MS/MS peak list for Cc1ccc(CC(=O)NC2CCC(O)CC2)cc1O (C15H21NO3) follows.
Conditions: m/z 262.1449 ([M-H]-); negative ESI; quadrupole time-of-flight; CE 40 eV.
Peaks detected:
106.043 [17][C7H6O-] 121.066 [100][C8H9O-]
